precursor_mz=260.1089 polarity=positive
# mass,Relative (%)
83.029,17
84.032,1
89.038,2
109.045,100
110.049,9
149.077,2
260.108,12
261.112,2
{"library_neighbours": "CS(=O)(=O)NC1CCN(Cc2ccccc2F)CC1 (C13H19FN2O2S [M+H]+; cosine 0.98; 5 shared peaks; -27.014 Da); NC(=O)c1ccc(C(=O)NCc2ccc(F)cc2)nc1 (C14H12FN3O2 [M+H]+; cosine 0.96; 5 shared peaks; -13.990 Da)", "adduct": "[M+H-H2O]+", "formula": "C15H16FNO3", "groups": "carboxylic acid, amide, benzene ring, aryl fluoride", "smiles": "O=C(O)C1CC1C(=O)N(Cc1cccc(F)c1)C1CC1", "instrument": "Bruker timsTOF Pro 2", "collision_energy": "stepped 20/40/60 eV", "ccs": "155.4"}
